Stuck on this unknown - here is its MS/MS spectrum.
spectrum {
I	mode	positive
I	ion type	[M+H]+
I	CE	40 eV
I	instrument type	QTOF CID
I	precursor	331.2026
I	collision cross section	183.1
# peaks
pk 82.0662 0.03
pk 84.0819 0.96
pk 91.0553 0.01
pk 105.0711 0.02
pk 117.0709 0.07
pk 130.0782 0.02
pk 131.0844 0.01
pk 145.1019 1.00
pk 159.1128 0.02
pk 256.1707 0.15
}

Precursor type [M+H]+; M(neutral) = 331.2026 - 1.0073 = 330.1953 Da.
The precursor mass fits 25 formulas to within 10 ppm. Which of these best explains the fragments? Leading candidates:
C19H26N2O3 +3.0 ppm, 100%
C17H23FN6 -4.5 ppm, 99%
C13H27N6O2P +6.1 ppm, 100%
C12H23FN8O2 +7.6 ppm, 100%
C14H24F2N6O -8.0 ppm, 100%
Tie-break: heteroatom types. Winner C19H26N2O3 (+3.0 ppm, RDBE 8); runner-up C13H27N6O2P needs more element kinds.
The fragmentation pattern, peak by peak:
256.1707 C17H22NO+, loss of glycine (C2H5NO2)
145.1019 C11H13+, loss of C8H14N2O3
117.0709 C9H9+, loss of C10H18N2O3
84.0819 C5H10N+, loss of C14H17NO3
Product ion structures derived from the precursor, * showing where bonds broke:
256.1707 *C1(C)CCN(C(=O)Cc2ccc3c(c2)CCCC3)C1
145.1019 *Cc1ccc2c(c1)CCCC2
84.0819 *N1CCC(*)(C)C1
Compound: 2-({3-methyl-1-[2-(5,6,7,8-tetrahydronaphthalen-2-yl)acetyl]pyrrolidin-3-yl}amino)acetic acid. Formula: C19H26N2O3. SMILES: CC1(NCC(=O)O)CCN(C(=O)Cc2ccc3c(c2)CCCC3)C1.
